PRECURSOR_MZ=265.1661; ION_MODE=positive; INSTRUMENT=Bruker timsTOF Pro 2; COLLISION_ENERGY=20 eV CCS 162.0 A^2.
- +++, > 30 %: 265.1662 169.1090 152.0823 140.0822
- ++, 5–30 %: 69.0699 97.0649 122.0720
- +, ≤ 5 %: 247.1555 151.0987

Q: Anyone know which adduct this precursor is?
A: [M+H]+
Q: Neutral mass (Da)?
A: 264.1586
Q: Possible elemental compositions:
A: C13H20N4O2 (+0.7 ppm), C13H28OS2 (+2.5 ppm), C12H24O6 (+5.8 ppm), C12H25ClN2O2 (-6.2 ppm); 7 CHNOPSFCl formulas within 10 ppm
Q: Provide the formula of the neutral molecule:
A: C13H20N4O2
Q: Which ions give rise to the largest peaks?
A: 169.1090 C7H13N4O+, 152.0823 C7H10N3O+, 140.0822 C6H10N3O+, 97.0649 C6H9O+, 69.0699 C5H9+
Q: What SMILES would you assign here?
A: O=C(NCC1CCOC1c1ncn[nH]1)C1CCCC1
